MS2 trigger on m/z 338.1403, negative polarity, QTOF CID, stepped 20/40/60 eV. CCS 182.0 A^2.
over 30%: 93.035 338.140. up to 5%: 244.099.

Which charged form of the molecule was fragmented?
[M-H]-
Neutral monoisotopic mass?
339.1471
Molecular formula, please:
C20H21NO4
Give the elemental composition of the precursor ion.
C20H20NO4-
Key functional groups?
carboxylic acid, amide, benzene ring, piperidine
Report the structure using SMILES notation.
O=C(O)C1CCCN(C(=O)c2ccccc2COc2ccccc2)C1
